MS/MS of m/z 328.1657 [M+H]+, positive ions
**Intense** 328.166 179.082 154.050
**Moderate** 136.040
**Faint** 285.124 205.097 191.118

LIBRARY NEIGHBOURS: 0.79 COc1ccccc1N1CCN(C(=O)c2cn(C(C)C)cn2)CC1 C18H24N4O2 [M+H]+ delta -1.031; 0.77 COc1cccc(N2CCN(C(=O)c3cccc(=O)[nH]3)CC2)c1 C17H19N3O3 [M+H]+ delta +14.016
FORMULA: C18H21N3O3
FRAGMENTS: 205.097 C11H13N2O2+; 179.082 C9H11N2O2+; 136.040 C7H6NO2+
SMILES: COc1ccccc1N1CCN(C(=O)c2cccn(C)c2=O)CC1
INSTRUMENT: Orbitrap ID-X
COLLISION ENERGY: 20% (normalized)
